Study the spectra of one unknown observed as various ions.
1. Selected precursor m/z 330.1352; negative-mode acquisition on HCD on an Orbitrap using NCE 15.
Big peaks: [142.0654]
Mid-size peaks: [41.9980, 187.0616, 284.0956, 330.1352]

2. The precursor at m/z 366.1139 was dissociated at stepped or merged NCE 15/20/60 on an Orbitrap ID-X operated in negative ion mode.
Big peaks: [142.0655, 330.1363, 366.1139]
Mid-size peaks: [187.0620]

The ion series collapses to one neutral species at 331.1425 from 330.1352 as [M-H]-, 331.1445 from 366.1139 as [M+Cl]-.
Q: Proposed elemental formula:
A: C19H17N5O
Q: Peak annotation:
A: from the [M+Cl]- precursor, 330.1363 C19H16N5O-, 187.0620 C9H7N4O-
Q: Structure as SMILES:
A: O=C(NCCc1nnc2ccccn12)Nc1cccc2ccccc12
